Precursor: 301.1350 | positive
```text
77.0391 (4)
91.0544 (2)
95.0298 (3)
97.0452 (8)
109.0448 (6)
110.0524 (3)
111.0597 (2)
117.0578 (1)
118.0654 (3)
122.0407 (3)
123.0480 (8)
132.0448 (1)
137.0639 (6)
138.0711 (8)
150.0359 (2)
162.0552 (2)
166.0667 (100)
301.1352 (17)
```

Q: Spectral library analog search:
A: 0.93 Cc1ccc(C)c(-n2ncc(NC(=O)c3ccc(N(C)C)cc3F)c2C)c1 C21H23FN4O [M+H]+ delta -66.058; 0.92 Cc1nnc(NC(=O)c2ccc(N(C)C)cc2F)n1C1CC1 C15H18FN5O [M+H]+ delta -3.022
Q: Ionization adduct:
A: [M+H-H2O]+
Q: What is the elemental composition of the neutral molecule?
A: C17H19FN2O3
Q: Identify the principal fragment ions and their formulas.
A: 166.0667 C9H9FNO+, 138.0711 C8H9FN+, 123.0480 C7H6FN+, 109.0448 C7H6F+, 97.0452 C6H6F+
Q: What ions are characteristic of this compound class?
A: 109.0448 = fluorobenzyl, 91.0544 = benzyl/tropylium, 77.0391 = phenyl
Q: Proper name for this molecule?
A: 4-(dimethylamino)-2-fluoro-N-[3-(hydroxymethyl)-4-methoxyphenyl]benzamide
Q: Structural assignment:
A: COc1ccc(NC(=O)c2ccc(N(C)C)cc2F)cc1CO
Q: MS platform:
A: Bruker timsTOF Pro 2
Q: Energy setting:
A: 20/40/60 eV combined
Q: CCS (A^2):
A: 169.6
